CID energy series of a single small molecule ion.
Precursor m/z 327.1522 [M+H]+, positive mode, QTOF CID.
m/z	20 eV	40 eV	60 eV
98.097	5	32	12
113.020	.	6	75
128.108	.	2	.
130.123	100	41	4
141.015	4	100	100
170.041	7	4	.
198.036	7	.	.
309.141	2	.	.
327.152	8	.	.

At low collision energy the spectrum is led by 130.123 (C7H16NO+); at high energy, 141.015 (C7H3F2O+) takes over.
Identify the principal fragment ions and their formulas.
141.015 C7H3F2O+; 130.123 C7H16NO+; 113.020 C6H3F2+; 98.097 C6H12N+
Based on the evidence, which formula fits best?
C16H20F2N2O3
Elucidated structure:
COCC1CCCN(C(=O)CNC(=O)c2cc(F)cc(F)c2)C1
